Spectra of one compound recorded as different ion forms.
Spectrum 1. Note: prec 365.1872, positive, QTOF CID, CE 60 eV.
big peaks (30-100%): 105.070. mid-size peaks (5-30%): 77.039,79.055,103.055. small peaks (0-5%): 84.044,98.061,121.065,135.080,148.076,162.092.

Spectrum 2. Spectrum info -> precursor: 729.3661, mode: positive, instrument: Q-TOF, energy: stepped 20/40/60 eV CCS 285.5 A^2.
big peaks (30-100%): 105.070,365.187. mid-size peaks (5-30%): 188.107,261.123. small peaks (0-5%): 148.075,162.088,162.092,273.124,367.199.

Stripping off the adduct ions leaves 364.1799 from 365.1872 as [M+H]+; 364.1794 from 729.3661 as [2M+H]+.
- Molecular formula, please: C22H24N2O3
- Major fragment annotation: from the [2M+H]+ precursor, 365.187 C22H25N2O3+; 273.124 C15H17N2O3+; 261.123 C14H17N2O3+; 188.107 C12H14NO+; 105.070 C8H9+
- Can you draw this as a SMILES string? c1cc2c(cc1O)CCN(C(=O)C1CCC(=O)N1Cc1ccc(C)cc1)C2
- Title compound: 5-(6-hydroxy-1,2,3,4-tetrahydroisoquinoline-2-carbonyl)-1-[(4-methylphenyl)methyl]pyrrolidin-2-one
